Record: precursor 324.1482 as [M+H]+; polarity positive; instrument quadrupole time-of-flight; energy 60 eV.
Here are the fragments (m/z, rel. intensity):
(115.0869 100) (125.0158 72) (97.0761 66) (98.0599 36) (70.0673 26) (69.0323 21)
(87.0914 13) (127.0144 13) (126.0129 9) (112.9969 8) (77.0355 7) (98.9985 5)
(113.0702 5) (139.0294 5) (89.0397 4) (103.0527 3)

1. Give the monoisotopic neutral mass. 323.1401
2. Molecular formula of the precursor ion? C16H23ClN3O2+
3. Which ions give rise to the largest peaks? 125.0158 C7H6Cl+; 115.0869 C5H11N2O+; 98.0599 C5H8NO+; 97.0761 C5H9N2+; 69.0323 C4H5O+
4. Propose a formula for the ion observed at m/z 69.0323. C4H5O+
5. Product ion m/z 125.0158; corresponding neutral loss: C9H17N3O2
6. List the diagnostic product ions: 125.0158 = chlorobenzyl
7. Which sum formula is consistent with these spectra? C16H22ClN3O2
8. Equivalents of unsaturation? 7
9. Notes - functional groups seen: lactam; urea; benzene ring; aryl chloride
10. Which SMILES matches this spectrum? CN1CCC(NC(=O)NCC(C)(C)c2cccc(Cl)c2)C1=O
